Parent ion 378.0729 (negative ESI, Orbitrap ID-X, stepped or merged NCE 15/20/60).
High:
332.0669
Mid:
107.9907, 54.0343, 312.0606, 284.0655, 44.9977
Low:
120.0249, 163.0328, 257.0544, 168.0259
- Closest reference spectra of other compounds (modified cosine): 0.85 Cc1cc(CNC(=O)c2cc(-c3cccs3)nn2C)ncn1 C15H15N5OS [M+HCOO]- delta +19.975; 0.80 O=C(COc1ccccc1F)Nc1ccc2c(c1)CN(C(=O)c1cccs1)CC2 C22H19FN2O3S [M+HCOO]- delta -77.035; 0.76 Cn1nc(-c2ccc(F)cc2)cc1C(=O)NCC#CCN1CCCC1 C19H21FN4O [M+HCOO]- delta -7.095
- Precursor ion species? [M+HCOO]-
- Formula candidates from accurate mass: C16H13F2N3OS (-0.1 ppm), C10H21ClNO7P (+0.8 ppm), C12H12N7O3P (+2.3 ppm), C11H8FN9O3 (+3.9 ppm); 41 CHNOPSFCl formulas within 5 ppm
- What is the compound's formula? C16H13F2N3OS
- Annotated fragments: 332.0669 C16H12F2N3OS-; 312.0606 C16H11FN3OS-; 284.0655 C15H11FN3S-; 120.0249 C7H3FN-
- What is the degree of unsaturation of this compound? 11
- functional_groups: amide; benzene ring; thiophene; pyrazole; aryl fluoride
- 2D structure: Cn1nc(-c2cccs2)cc1C(=O)NCc1ccc(F)cc1F
